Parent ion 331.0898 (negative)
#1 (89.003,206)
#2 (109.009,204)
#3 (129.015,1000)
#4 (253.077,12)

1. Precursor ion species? [M-H]-
2. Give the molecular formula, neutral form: C17H14F2N2O3
3. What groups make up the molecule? amide, lactam, benzene ring, aryl fluoride
4. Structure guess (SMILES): O=C(COc1cc(F)ccc1F)Nc1ccc2c(c1)CCC(=O)N2
5. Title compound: 2-(2,5-difluorophenoxy)-N-(2-oxo-1,2,3,4-tetrahydroquinolin-6-yl)acetamide
6. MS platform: Bruker timsTOF Pro 2
7. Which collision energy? 60 eV
8. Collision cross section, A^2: 192.0
